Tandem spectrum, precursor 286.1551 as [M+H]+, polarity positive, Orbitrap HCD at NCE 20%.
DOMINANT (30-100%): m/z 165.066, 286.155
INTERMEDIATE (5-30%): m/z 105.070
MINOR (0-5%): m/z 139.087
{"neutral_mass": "285.1477", "candidate_formulas": "C7H21FN7O2P (0.0 ppm), C16H19N3O2 (+0.3 ppm), C9H19N9S (-2.1 ppm), C11H22F3N3S (-2.9 ppm), C11H19F4N3O (+4.9 ppm); 11 CHNOPSFCl formulas within 5 ppm", "formula": "C16H19N3O2", "fragments": "165.066 C8H9N2O2+, 105.070 C8H9+", "smiles": "CCn1cc(NC(=O)NC(C)c2ccccc2)ccc1=O"}
